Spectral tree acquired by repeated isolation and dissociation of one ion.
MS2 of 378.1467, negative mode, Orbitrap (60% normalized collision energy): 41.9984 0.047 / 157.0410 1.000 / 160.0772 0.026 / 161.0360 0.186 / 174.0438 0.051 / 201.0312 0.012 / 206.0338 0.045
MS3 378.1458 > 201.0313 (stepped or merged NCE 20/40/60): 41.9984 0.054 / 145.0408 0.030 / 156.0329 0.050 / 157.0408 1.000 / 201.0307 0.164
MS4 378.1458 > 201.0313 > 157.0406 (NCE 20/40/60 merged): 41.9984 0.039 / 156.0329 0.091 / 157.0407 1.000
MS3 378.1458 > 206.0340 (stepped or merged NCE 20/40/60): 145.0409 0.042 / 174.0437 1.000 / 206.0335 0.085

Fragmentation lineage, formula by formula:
C21H20N3O4- -(C11H15NO)-> C10H5N2O3- -(CO2)-> C9H5N2O-
1. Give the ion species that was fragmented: [M-H]-
2. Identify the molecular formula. C21H21N3O4
3. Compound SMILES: COc1ccc(C2CCCN2C(=O)Cn2c(=O)[nH]c3ccccc3c2=O)cc1
